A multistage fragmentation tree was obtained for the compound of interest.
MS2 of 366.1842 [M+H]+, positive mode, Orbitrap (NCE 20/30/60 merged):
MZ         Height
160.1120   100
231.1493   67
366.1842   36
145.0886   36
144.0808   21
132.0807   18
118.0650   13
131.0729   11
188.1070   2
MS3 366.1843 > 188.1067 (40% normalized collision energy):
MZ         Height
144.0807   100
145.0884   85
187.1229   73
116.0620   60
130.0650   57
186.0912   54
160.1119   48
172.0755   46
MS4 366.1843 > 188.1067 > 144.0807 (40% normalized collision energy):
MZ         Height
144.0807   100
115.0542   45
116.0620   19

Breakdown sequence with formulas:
C18H28N3O3S+ -(C6H14N2O2S)-> C12H14NO+ -(C2H4O)-> C10H10N+
Empirical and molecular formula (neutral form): C18H27N3O3S
Structure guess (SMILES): CN(C)c1ccc(C2(C(=O)NCCN3CCS(=O)(=O)CC3)CC2)cc1
